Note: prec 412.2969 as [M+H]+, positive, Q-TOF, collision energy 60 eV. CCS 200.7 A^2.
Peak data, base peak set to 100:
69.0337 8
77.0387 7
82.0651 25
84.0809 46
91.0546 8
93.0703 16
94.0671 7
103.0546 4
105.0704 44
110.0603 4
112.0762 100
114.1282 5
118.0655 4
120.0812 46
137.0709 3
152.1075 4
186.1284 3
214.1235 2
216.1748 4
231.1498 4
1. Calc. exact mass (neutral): 411.2886
2. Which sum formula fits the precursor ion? C25H38N3O2+
3. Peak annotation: 120.0812 C8H10N+; 112.0762 C6H10NO+; 105.0704 C8H9+; 93.0703 C7H9+; 91.0546 C7H7+; 84.0809 C5H10N+; 82.0651 C5H8N+; 69.0337 C4H5O+
4. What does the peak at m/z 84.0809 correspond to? C5H10N+
5. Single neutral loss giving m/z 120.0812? C17H28N2O2
6. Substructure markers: 91.0546 = benzyl/tropylium, 84.0809 = tetrahydropyridinium (piperidine type), 77.0387 = phenyl
7. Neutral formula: C25H37N3O2
8. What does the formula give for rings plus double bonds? 9
9. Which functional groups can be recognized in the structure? amide, tertiary amine, benzene ring, piperidine
10. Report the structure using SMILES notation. CC1CC(C)CN(Cc2ccccc2CNC(=O)C2CCN(C(=O)C3CC3)CC2)C1
